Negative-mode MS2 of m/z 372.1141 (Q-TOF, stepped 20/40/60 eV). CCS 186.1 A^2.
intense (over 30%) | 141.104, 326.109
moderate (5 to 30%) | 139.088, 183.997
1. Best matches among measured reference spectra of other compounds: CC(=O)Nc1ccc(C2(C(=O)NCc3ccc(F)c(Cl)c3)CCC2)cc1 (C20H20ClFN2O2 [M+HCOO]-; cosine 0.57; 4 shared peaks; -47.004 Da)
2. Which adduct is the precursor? [M+HCOO]-
3. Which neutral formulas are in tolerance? C10H16F3N5O4 (+1.4 ppm), C15H19ClFN3O2 (+2.8 ppm), C14H19FN3O3P (+3.3 ppm), C21H14FN3 (-3.9 ppm), C8H13F4N9O (-6.2 ppm); 50 CHNOPSFCl formulas within 10 ppm
4. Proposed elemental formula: C15H19ClFN3O2
5. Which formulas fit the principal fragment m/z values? 326.109 C15H18ClFN3O2-; 141.104 C7H13N2O-; 139.088 C7H11N2O-
6. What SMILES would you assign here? CC(=O)NC1CCN(C(=O)NCc2ccc(F)c(Cl)c2)CC1
7. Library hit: N-[(3-chloro-4-fluorophenyl)methyl]-4-acetamidopiperidine-1-carboxamide
